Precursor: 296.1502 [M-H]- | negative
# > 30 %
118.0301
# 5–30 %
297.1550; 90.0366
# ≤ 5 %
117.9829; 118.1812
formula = C16H19N5O
smiles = N#Cc1ccc(OCCN2CCCCC2c2nnc[nH]2)cc1
instrument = Bruker timsTOF Pro 2
collision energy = 20 eV
ccs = 181.3
